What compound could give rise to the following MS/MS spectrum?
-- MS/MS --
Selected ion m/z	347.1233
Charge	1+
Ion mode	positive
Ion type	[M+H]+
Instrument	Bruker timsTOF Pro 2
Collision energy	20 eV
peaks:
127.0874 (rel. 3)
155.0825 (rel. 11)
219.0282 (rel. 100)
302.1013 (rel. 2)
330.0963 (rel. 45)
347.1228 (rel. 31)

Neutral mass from [M+H]+: 347.1233 - 1.0073 = 346.1160 Da.
88 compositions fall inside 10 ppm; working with C18H19FN2O2S (+2.6 ppm; RDBE 10).
Breaking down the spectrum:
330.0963 C18H17FNO2S+, loss of ammonia (H3N)
219.0282 C12H8FOS+, loss of C6H12N2O
155.0825 C7H11N2O2+, loss of C11H9FS
Give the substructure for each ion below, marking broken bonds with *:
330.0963 *C(=O)C1CCCN(C(=O)c2cc(C)c(-c3ccc(F)cc3)s2)C1
219.0282 *C(=O)c1cc(C)c(-c2ccc(F)cc2)s1
155.0825 *C(=O)N1CCCC(C(N)=O)C1
Final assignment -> 1-[5-(4-fluorophenyl)-4-methylthiophene-2-carbonyl]piperidine-3-carboxamide, C18H19FN2O2S, Cc1cc(C(=O)N2CCCC(C(N)=O)C2)sc1-c1ccc(F)cc1
